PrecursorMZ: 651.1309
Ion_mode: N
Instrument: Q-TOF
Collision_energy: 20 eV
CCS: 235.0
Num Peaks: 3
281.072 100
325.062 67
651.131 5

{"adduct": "[2M-H]-", "formula": "C12H14N4O5S", "groups": "carboxylic acid, sulfonamide, piperidine, furan", "smiles": "O=C(O)c1cn(C2CCCN(S(=O)(=O)c3ccco3)C2)nn1"}
